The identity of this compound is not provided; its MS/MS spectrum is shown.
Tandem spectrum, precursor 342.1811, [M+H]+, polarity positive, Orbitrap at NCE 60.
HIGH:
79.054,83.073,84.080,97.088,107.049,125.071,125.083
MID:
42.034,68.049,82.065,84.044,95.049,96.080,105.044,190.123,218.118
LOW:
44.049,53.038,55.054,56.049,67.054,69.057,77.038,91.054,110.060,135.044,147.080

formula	C19H23N3O3
groups	amide; benzene ring; piperidine; pyrimidine
smiles	O(CC(=O)N1CCCC(Oc2cc(C)nc(C)n2)C1)c1ccccc1
